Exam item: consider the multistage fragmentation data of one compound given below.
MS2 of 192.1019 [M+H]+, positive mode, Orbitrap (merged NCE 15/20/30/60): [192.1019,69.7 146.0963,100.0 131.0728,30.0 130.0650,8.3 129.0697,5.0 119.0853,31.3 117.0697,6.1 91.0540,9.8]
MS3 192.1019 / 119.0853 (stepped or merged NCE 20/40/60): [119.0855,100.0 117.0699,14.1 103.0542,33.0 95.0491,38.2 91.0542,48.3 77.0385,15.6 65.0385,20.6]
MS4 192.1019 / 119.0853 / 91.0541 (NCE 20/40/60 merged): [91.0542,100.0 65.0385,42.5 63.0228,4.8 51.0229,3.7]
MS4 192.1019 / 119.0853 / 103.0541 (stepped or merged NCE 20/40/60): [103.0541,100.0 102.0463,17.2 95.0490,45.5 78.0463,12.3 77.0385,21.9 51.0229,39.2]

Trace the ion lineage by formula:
C11H14NO2+, minus C2H3NO2 gives C9H11+, minus C2H4 gives C7H7+
C11H14NO2+, minus C2H3NO2 gives C9H11+, minus CH4 gives C8H7+
1. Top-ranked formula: C11H13NO2
2. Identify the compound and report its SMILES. C1Cc2c(C)cccc2C(C(=O)O)N1
